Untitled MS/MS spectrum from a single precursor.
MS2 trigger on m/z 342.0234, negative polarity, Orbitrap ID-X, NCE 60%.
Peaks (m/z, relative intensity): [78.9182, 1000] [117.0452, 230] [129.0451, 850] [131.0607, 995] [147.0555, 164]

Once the [M-H]- adduct is accounted for, M = 342.0234 + 1.0073 = 343.0307 Da.
Elemental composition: C16H14BrN3O, -3.9 ppm, RDBE 11.
What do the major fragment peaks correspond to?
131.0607 C8H7N2-, loss of C8H6BrNO
129.0451 C8H5N2-, loss of C8H8BrNO
117.0452 C7H5N2-, loss of C9H8BrNO
78.9182 Br-, loss of C16H13N3O; bromide
Annotation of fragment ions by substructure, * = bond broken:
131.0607 *Cc1c[nH]c2ncccc12
129.0451 *Cc1c[nH]c2ncccc12
117.0452 *c1c[nH]c2ncccc12
Verdict: N-[(3-BROMOPHENYL)METHYL]-2-{1H-PYRROLO[2,3-B]PYRIDIN-3-YL}ACETAMIDE, formula C16H14BrN3O, SMILES O=C(Cc1c[nH]c2ncccc12)NCc1cccc(Br)c1.
